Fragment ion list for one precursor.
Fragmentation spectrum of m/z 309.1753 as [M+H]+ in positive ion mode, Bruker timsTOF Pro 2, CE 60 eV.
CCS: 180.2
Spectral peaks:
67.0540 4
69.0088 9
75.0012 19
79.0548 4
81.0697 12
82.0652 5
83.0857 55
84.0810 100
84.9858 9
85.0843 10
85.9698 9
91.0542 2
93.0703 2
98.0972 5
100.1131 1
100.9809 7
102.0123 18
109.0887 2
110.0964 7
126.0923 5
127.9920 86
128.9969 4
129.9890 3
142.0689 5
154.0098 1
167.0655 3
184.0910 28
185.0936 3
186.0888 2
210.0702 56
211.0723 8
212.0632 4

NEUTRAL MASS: 308.1671
FRAGMENTS: 210.0702 C9H12N3OS+, 184.0910 C8H14N3S+, 127.9920 C3H2N3OS+, 102.0123 C2H4N3S+, 84.0810 C5H10N+, 83.0857 C6H11+, 81.0697 C6H9+, 69.0088 C2HN2O+
FORMULA: C15H24N4OS
SMILES: CC1(C)CCCN1C(=O)Nc1nnc(C2CCCCC2)s1
